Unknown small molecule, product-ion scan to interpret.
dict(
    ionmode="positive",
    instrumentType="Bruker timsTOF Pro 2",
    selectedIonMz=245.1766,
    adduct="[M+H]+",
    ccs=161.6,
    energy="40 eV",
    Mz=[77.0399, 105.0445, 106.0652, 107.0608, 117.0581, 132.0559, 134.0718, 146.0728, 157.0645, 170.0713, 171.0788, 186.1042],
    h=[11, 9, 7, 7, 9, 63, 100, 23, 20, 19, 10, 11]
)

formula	C14H20N4
smiles	C=C(C)CNCc1cnc2c(cnn2C(C)C)c1
